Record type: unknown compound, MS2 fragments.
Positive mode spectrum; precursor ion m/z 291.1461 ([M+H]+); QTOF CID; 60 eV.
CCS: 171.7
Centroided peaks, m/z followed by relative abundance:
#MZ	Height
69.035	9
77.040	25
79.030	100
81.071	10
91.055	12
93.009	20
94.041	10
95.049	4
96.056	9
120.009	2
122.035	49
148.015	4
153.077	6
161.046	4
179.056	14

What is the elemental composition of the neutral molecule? C14H18N4O3. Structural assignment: CNC(=O)c1ccc(NC(=O)C2CCOC2C2CC2)nn1.
